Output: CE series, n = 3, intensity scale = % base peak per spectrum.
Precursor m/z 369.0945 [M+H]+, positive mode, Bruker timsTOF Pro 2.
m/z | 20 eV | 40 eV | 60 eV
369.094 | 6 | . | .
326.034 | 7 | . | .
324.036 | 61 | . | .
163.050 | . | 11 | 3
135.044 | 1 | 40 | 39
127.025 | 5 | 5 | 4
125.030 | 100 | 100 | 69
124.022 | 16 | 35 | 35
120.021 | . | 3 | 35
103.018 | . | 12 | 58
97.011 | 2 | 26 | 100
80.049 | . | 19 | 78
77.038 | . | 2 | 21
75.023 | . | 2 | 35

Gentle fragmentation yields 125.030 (C6H7NS+) as the main ion, while stronger fragmentation makes 97.011 (C5H5S+) the main ion.
Give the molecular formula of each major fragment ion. 324.036 C14H14NO4S2+, 135.044 C8H7O2+, 125.030 C6H7NS+, 124.022 C6H6NS+, 120.021 C7H4O2+, 103.018 C7H3O+, 97.011 C5H5S+, 77.038 C6H5+
Suggest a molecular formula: C16H20N2O4S2
Which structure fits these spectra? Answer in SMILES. COC(=O)c1ccc(S(=O)(=O)NCC(c2cccs2)N(C)C)cc1
